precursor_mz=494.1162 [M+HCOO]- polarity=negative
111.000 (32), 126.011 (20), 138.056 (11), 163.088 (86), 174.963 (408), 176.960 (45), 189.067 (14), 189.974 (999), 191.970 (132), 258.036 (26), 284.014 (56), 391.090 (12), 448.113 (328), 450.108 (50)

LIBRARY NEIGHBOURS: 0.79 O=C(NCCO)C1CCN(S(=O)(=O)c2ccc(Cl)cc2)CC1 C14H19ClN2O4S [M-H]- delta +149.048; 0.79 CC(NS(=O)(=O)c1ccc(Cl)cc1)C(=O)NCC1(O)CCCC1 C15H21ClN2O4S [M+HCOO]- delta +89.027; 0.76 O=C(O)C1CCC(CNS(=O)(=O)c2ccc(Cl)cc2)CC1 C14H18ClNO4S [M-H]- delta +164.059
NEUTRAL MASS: 449.1176
FORMULA: C21H24ClN3O4S
GROUPS: amide, sulfonamide, benzene ring, piperidine, aryl chloride
SMILES: O=C(CNC(=O)C1CCN(S(=O)(=O)c2ccc(Cl)cc2)CC1)NCc1ccccc1
INSTRUMENT: Bruker timsTOF Pro 2
COLLISION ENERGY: 40 eV
CCS: 209.4
